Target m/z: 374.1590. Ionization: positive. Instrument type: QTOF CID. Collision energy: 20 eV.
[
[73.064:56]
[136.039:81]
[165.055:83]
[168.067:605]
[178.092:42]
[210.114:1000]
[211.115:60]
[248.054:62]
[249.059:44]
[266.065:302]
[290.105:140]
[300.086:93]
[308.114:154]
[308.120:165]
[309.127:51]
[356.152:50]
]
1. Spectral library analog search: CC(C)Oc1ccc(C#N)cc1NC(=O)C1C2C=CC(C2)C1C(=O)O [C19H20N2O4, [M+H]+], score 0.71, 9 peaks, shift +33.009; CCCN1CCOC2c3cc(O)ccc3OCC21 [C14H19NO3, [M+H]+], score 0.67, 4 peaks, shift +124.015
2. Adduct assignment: [M+H]+
3. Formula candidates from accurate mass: C15H30Cl2FN3S (-1.1 ppm), C20H23NO6 (-2.2 ppm), C19H23F4NS (+8.0 ppm), C12H28ClN5O4S (-8.9 ppm); 78 CHNOPSFCl formulas within 10 ppm
4. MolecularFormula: C20H23NO6
5. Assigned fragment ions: 266.065 C12H12NO6+, 210.114 C11H16NO3+, 168.067 C8H10NO3+
6. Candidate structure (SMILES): COC(=O)c1ccc(OC(C)C)c(NC(=O)C2C3C=CC(C3)C2C(=O)O)c1
7. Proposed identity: 3-{[5-(methoxycarbonyl)-2-(propan-2-yloxy)phenyl]carbamoyl}bicyclo[2.2.1]hept-5-ene-2-carboxylic acid
